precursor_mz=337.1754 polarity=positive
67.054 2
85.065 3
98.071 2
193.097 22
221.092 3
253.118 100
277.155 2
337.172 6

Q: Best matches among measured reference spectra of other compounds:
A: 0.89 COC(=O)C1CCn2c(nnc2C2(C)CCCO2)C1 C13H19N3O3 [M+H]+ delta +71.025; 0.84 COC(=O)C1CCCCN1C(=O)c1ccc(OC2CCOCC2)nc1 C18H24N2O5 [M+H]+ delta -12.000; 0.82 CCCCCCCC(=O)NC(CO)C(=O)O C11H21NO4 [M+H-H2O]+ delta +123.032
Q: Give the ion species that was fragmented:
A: [M+H]+
Q: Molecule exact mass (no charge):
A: 336.1685
Q: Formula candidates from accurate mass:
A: C17H24N2O5 (-1.2 ppm), C13H20F4N6 (-1.3 ppm), C11H25N6O4P (+1.9 ppm), C17H30ClFOS (-2.6 ppm), C10H21F5N6O (-4.7 ppm); 19 CHNOPSFCl formulas within 5 ppm
Q: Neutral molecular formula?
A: C17H24N2O5
Q: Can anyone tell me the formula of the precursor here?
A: C17H25N2O5+
Q: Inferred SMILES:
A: COC(=O)C(NC(=O)c1ccnc(OC2CCOCC2)c1)C(C)C
Q: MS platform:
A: Orbitrap ID-X
Q: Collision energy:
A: 20% (normalized)
